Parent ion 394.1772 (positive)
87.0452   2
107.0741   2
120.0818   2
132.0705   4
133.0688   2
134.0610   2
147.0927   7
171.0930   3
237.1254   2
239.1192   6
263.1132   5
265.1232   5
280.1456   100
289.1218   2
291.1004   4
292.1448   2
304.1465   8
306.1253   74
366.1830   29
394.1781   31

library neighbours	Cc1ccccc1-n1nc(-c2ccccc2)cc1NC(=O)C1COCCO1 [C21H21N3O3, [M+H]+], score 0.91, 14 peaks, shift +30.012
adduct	[M+H]+
neutral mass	393.1689
candidate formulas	C12H27ClF3N7S (+2.5 ppm), C22H23N3O4 (+2.7 ppm), C14H28ClN7O2S (-3.7 ppm), C22H23F4NO (-4.2 ppm), C13H26F3N3O7 (-6.0 ppm); 95 CHNOPSFCl formulas within 10 ppm
formula	C22H23N3O4
fragments	366.1830 C21H24N3O3+; 306.1253 C18H16N3O2+; 304.1465 C19H18N3O+; 280.1456 C17H18N3O+; 147.0927 C9H11N2+
groups	amide, methoxy, benzene ring, pyrazole
name	N-[3-(3-methoxyphenyl)-1-(4-methylphenyl)-1H-pyrazol-5-yl]-1,4-dioxane-2-carboxamide
smiles	COc1cccc(-c2cc(NC(=O)C3COCCO3)n(-c3ccc(C)cc3)n2)c1
instrument	Bruker timsTOF Pro 2
collision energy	40 eV
ccs	202.0
